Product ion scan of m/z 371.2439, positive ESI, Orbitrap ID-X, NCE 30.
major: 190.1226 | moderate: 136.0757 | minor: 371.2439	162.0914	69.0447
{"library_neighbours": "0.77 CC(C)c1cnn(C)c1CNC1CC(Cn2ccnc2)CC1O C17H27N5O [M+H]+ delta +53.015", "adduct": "[M+H]+", "formula": "C21H30N4O2", "fragments": "190.1226 C12H16NO+, 136.0757 C8H10NO+", "smiles": "COc1ccccc1N1CCC(NC2CC(Cn3cccn3)CC2O)CC1"}
